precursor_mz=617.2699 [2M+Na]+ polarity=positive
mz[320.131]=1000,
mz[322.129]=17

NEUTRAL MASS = 297.1399
FORMULA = C15H23NO3S
INSTRUMENT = Bruker timsTOF Pro 2
COLLISION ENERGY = stepped 20/40/60 eV
CCS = 259.5
